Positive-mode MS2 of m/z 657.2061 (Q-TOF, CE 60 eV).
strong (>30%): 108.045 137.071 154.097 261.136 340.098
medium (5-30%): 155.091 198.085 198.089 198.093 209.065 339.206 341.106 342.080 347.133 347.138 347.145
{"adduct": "[2M+Na]+", "formula": "C17H19NO3S", "smiles": "CCC(CNC(=O)c1ccc(C)s1)(C(=O)O)c1ccccc1"}
